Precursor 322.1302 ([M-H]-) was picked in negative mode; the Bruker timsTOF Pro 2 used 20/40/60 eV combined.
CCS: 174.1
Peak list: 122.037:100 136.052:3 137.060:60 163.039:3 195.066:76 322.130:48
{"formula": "C16H21NO6", "smiles": "COc1cc(C)ccc1OCC(=O)N1CCOC(CC(=O)O)C1"}
